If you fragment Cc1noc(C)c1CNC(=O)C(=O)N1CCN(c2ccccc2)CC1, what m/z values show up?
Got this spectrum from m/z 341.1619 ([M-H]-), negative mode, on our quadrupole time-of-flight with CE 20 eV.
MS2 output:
strong (>30%): 161.1083 [C10H13N2-] 232.1099 [C12H14N3O2-] 341.1619 [C18H21N4O3-]
medium (5-30%): 123.0564 [C6H7N2O-] 151.0508 [C7H7N2O2-] 204.1145 [C11H14N3O-] 313.1670 [C17H21N4O2-]
weak (<5%): 96.0459 [C5H6NO-] 106.0658 [C7H8N-] 159.0930 [C10H11N2-]
